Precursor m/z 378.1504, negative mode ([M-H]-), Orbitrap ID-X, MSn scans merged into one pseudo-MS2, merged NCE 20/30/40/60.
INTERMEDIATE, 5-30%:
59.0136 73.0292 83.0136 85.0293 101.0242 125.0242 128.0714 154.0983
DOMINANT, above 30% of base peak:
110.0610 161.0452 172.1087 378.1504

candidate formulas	C13H20F3N7O3 (-0.8 ppm), C14H25N3O9 (-3.7 ppm), C18H25F4NOS (-4.3 ppm); 42 CHNOPSFCl formulas within 5 ppm
formula	C14H25N3O9
rdbe	4
name	Kasuminl
smiles	OC1C(O)C(O)C(OC2OC(C)C(N=C(N)C(=O)O)CC2N)C(O)C1O
main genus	Streptomyces
